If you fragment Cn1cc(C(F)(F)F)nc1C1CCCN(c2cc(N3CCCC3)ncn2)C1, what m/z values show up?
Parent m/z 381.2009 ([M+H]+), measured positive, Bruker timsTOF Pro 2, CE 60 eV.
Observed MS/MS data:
163.048 | 16 = C6H6F3N2+
177.115 | 48 = C9H13N4+
183.074 | 14 = C9H9F2N2+
191.130 | 15 = C10H15N4+
197.089 | 30 = C10H11F2N2+
201.064 | 18 = C9H8F3N2+
202.072 | 28 = C9H9F3N2+
203.079 | 26 = C9H10F3N2+
203.130 | 28 = C11H15N4+
217.096 | 100 = C10H12F3N2+
231.161 | 34 = C13H19N4+
321.183 | 45 = C18H21N6+
